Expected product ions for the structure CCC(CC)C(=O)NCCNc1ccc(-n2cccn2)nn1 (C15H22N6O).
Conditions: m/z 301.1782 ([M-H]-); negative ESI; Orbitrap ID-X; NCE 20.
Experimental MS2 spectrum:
|n|m/z|norm. int.|Annotation|
|---:|---:|---:|---:|
|1|114.0918|0.04|C6H12NO-|
|2|160.0619|0.27|C7H6N5-|
|3|203.1040|0.14|C9H11N6-|
|4|301.1769|1.00|C15H21N6O-|
